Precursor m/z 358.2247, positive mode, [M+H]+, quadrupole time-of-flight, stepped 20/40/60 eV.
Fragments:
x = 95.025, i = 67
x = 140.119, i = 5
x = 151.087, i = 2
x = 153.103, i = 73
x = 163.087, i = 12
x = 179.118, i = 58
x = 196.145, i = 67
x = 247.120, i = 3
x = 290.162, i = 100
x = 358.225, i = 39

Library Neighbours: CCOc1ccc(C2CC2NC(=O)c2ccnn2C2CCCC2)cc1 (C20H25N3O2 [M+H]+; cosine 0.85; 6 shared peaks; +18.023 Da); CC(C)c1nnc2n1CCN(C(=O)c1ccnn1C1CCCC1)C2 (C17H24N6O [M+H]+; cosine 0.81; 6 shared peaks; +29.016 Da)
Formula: C19H27N5O2
Fragments: 290.162 C14H20N5O2+; 196.145 C10H18N3O+; 179.118 C10H15N2O+; 153.103 C8H13N2O+; 95.025 C4H3N2O+
Groups: amide; piperidine; pyrazole
Smiles: CCc1nnc(C2CCCN(C(=O)c3ccnn3C3CCCC3)C2C)o1
